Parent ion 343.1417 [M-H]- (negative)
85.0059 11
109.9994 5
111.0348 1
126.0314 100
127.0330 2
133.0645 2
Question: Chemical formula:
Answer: C17H20N4O4
Question: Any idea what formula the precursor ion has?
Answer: C17H19N4O4-
Question: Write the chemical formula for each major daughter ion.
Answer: 126.0314 C4H4N3O2-, 109.9994 C3N3O2-
Question: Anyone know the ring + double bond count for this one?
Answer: 10
Question: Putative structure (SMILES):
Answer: Cc1ccccc1C1CN(C(=O)c2n[nH]c(C)c2[N+](=O)[O-])C(C)CO1
Question: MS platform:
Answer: Bruker timsTOF Pro 2
Question: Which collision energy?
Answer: 60 eV
Question: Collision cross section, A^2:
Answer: 180.8
